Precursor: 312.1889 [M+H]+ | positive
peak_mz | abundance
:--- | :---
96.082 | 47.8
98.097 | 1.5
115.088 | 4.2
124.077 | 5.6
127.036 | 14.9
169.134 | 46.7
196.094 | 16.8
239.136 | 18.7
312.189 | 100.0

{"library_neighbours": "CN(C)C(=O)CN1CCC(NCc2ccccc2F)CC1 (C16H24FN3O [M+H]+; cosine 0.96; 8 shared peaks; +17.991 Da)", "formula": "C16H23F2N3O", "fragments": "239.136 C13H17F2N2+, 169.134 C9H17N2O+, 96.082 C6H10N+", "smiles": "C1(NCc2cc(F)ccc2F)CCN(CC(=O)N(C)C)CC1", "instrument": "Bruker timsTOF Pro 2", "collision_energy": "20/40/60 eV combined", "ccs": "171.1"}
